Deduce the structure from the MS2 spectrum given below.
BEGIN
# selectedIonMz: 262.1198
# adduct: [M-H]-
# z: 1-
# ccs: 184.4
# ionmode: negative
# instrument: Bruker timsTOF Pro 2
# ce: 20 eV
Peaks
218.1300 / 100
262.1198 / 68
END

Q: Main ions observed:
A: 218.1300 C12H16N3O-
Q: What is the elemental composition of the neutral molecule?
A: C13H17N3O3
Q: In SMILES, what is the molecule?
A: Cc1ccc(C(=O)N2CCCC(C)(C(=O)O)C2)nn1
Q: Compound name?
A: 3-methyl-1-(6-methylpyridazine-3-carbonyl)piperidine-3-carboxylic acid
